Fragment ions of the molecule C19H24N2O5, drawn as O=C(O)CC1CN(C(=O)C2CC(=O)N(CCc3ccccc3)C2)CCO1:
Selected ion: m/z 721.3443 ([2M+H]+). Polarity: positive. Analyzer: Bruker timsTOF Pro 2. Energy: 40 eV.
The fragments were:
134.0972  26 <C9H12N+>
228.0873  8 <C10H14NO5+>
228.0925  4
361.1771  100 <C19H25N2O5+>
Ion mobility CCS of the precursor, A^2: 258.2
